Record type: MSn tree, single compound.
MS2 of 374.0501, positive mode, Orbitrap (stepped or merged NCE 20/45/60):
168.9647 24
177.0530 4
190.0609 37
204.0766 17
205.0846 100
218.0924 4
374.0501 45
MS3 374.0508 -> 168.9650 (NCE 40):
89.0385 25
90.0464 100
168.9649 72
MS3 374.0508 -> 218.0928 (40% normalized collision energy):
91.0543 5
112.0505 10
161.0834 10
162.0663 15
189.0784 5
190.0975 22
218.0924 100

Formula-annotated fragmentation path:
C17H17BrN3O2+ -(C10H11N3O2)-> C7H6Br+
C17H17BrN3O2+ -(C6H5Br)-> C11H12N3O2+
Identify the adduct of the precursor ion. [M+H]+. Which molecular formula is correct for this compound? C17H16BrN3O2. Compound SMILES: c1(=O)c2c([nH]c3c(Cc4cccc(Br)c4)c(=O)[nH]n13)CCCC2.
